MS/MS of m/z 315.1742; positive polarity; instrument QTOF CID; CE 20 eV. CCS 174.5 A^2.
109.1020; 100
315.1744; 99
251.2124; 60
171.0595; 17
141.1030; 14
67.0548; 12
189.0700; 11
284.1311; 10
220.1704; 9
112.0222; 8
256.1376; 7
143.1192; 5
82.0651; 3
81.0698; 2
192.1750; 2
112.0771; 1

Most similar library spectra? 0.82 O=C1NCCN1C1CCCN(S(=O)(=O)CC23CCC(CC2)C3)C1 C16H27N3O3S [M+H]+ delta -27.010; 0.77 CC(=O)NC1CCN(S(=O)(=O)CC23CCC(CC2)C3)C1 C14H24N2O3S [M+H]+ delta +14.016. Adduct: [M+H]+. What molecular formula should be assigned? C15H26N2O3S. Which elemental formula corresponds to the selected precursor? C15H27N2O3S+. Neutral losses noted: CH5N (methylamine) to 284.1311. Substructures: amide; sulfonamide; piperidine. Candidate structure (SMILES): CNC(=O)C1CCN(S(=O)(=O)CC23CCC(CC2)C3)CC1.
